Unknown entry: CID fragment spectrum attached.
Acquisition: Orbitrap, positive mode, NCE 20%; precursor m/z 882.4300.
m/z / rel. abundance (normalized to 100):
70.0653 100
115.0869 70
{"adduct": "[M+H]+", "formula": "C49H55N9O7", "class": "Amino acids, peptides, and analogues", "groups": "amide; methoxy; carbamate; benzene ring; indole; pyrrolidine; imidazole", "name": "Elbasvir", "smiles": "COC(=O)NC(C(=O)N1CCCC1c1ncc(-c2ccc3c(c2)OC(c2ccccc2)n2c-3cc3cc(-c4cnc(C5CCCN5C(=O)C(NC(=O)OC)C(C)C)[nH]4)ccc32)[nH]1)C(C)C"}
